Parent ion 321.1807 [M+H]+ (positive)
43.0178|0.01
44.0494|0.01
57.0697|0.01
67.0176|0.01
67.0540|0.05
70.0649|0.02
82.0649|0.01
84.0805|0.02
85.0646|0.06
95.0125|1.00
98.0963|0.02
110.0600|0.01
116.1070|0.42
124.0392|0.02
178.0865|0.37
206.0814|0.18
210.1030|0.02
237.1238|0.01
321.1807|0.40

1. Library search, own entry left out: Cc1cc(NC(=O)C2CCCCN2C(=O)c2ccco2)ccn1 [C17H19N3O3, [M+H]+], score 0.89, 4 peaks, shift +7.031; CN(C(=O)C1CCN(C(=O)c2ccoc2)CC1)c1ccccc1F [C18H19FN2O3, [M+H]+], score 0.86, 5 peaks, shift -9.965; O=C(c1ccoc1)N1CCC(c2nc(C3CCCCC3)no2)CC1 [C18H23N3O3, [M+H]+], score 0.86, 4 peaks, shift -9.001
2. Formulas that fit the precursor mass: C15H26F2N2OS (+0.1 ppm), C17H24N2O4 (-0.6 ppm), C17H30ClFS (-2.0 ppm), C10H21F5N6 (-4.3 ppm), C18H20N6 (-4.8 ppm); 14 CHNOPSFCl formulas within 5 ppm
3. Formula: C17H24N2O4
4. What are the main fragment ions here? 178.0865 C10H12NO2+; 116.1070 C6H14NO+; 95.0125 C5H3O2+
5. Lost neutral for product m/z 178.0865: C7H13NO2
6. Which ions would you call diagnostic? 84.0805 = tetrahydropyridinium (piperidine type)
7. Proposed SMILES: CN(CC1CCCO1)C(=O)C1CCN(C(=O)c2ccoc2)CC1
8. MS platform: Orbitrap ID-X
9. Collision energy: NCE 20/30/60 merged
